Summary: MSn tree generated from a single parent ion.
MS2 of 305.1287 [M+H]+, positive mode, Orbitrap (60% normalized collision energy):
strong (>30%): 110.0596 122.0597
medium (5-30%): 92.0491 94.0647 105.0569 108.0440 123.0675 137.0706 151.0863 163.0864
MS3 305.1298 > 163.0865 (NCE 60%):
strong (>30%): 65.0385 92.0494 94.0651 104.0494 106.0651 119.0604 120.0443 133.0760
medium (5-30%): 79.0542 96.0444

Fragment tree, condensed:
C16H18FN2O3+ -(C7H7FO2)-> C9H11N2O+
Empirical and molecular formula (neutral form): C16H17FN2O3
Tentative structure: COc1ncccc1CN(C)C(=O)COc1ccc(F)cc1
Q: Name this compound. 2-(4-FLUOROPHENOXY)-N-[(2-METHOXYPYRIDIN-3-YL)METHYL]-N-METHYLACETAMIDE
